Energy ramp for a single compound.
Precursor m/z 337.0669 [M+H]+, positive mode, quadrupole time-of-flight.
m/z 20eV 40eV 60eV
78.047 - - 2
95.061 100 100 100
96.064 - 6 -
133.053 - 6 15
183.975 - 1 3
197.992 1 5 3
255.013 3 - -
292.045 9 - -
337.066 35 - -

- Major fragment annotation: 95.061 C5H7N2+
- What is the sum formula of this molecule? C14H17BrN4O
- In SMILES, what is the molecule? CN(Cc1nccn1C)C(C(N)=O)c1cccc(Br)c1
